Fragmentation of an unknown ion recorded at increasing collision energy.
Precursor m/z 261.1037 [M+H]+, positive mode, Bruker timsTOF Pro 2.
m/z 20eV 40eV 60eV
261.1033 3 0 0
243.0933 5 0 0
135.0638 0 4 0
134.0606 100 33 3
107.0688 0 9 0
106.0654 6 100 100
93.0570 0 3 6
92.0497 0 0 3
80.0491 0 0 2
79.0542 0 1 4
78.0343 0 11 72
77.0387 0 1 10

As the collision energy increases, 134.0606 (C8H8NO+) gives way to 106.0654 (C7H8N+) as the dominant ion.
{"fragments": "134.0606 C8H8NO+, 106.0654 C7H8N+, 78.0343 C5H4N+", "formula": "C14H13FN2O2", "smiles": "O=C(CCc1ccccn1)Nc1cc(F)ccc1O"}
